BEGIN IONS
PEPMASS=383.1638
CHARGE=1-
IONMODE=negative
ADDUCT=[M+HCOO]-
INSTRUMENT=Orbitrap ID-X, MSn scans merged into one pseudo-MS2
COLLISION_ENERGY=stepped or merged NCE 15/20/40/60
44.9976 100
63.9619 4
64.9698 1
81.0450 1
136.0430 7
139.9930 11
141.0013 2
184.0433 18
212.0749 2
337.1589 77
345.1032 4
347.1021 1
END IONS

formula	C17H26N2O3S
groups	amide; sulfonamide; benzene ring
smiles	CCN(CC)S(=O)(=O)c1ccc(C(=O)NC2CCCCC2)cc1
name	N-cyclohexyl-4-(diethylsulfamoyl)benzamide
